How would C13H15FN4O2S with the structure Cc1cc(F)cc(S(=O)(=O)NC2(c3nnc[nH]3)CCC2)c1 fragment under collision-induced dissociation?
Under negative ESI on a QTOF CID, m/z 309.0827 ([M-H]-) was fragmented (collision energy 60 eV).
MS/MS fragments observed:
77.9655	79
78.9733	105
79.9814	169
93.0209	92
103.0431	69
104.0506	250
120.0572	38
124.0573	999
125.0408	89
149.0527	41
188.0190	107
CCS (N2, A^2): 165.8
